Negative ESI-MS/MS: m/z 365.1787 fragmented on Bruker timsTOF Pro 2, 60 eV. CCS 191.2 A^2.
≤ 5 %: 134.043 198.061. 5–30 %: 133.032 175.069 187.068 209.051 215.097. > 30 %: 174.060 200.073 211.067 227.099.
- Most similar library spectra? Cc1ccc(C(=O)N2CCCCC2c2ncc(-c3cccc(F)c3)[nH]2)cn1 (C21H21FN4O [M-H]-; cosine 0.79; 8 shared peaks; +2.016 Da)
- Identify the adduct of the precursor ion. [M-H]-
- Formula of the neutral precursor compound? C21H23FN4O
- For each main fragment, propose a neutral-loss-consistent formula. 227.099 C14H12FN2-; 215.097 C13H12FN2-; 211.067 C13H8FN2-; 187.068 C11H8FN2-; 174.060 C10H7FN2-
- Present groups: amide; benzene ring; piperidine; imidazole; aryl fluoride
- Write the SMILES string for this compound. Cc1ccn(C)c1C(=O)N1CCCCC1c1nc(-c2cccc(F)c2)c[nH]1
